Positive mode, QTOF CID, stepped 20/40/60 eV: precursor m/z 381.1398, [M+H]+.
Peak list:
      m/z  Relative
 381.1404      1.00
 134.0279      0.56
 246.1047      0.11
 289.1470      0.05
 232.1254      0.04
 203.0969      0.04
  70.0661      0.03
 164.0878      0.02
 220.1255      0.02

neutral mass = 380.1318
formula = C17H21FN4O3S
precursor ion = C17H22FN4O3S+
fragments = 289.1470 C15H18FN4O+; 246.1047 C13H13FN3O+; 232.1254 C13H15FN3+; 134.0279 C4H8NO2S+; 70.0661 C4H8N+
smiles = CCCc1c(NC(=O)CN2CCCS2(=O)=O)cnn1-c1ccc(F)cc1
